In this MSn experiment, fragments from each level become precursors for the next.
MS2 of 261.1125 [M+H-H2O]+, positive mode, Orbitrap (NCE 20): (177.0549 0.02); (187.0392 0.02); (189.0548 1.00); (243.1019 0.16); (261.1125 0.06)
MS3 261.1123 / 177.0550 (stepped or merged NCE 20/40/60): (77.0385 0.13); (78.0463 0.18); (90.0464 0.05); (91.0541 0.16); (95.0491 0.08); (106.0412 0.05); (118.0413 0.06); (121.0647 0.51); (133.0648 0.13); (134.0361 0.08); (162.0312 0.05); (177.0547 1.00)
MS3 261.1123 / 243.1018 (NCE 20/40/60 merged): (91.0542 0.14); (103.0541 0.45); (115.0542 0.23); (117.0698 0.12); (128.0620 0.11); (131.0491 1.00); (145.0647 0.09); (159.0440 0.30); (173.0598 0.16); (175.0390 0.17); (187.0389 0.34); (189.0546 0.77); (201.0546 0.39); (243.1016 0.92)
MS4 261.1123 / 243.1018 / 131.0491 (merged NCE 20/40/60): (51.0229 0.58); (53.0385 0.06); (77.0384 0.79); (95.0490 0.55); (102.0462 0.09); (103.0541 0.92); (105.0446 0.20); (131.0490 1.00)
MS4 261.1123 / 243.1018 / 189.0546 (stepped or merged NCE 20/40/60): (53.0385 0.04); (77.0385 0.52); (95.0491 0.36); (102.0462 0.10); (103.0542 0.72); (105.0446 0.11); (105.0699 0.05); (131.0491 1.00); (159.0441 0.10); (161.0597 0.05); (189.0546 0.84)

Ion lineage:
C15H17O4+, minus C5H8O gives C10H9O3+
C15H17O4+, minus H2O gives C15H15O3+, minus C6H8O2 gives C9H7O+
C15H17O4+, minus H2O gives C15H15O3+, minus C4H6 gives C11H9O3+
Formula	C15H18O5
Np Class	Shikimates and Phenylpropanoids / Coumarins
Smiles	OC(C)(C)C(O)Cc1c(OC)ccc2ccc(=O)oc12
Name	Meranzin
Main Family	Rutaceae
